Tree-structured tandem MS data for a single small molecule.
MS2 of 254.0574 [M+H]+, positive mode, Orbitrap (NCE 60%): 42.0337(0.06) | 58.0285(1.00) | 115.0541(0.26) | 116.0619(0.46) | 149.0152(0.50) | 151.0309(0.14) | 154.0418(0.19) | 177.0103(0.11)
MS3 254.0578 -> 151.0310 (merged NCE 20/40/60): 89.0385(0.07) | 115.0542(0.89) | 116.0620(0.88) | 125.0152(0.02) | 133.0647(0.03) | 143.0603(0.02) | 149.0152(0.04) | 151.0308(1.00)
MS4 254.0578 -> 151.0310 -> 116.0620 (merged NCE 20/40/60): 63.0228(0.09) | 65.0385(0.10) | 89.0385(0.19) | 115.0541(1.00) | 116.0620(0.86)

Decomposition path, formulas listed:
C12H13ClNO3+ -(C3H5NO3)-> C9H8Cl+ -(Cl)-> C9H8+
Formula: C12H12ClNO3. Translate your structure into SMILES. CN1C(=O)CC(C(=O)O)C1c1cccc(Cl)c1.
